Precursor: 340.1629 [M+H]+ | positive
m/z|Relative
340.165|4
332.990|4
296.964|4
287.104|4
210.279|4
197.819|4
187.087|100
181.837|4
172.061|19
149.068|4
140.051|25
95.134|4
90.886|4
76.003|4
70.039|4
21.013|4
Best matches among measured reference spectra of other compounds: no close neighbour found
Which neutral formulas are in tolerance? C7H18F5N9O (+0.5 ppm), C17H20F3N3O (-0.7 ppm), C19H24ClF2N (-2.7 ppm); 43 CHNOPSFCl formulas within 10 ppm
Candidate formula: C17H20F3N3O
Annotate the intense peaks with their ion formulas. 187.087 C11H11N2O+; 21.013 FH2+
Double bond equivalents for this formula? 8
Annotated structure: COc1ccc(-c2n[nH]cc2CNCC2(C(F)(F)F)CCC2)cc1
Name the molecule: {[3-(4-methoxyphenyl)-1H-pyrazol-4-yl]methyl}({[1-(trifluoromethyl)cyclobutyl]methyl})amine
Instrument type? Bruker timsTOF Pro 2
Collision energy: 40 eV
CCS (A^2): 237.1
